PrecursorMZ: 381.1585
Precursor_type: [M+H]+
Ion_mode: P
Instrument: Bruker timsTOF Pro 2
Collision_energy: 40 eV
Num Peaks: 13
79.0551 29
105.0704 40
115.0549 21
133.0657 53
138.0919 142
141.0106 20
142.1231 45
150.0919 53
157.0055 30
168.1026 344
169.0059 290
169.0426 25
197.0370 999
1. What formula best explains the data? C19H25ClN2O4
2. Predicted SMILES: c1c(CNC(=O)N2CCC3(CCOCC3)C2)cc(Cl)c2c1OCCCO2
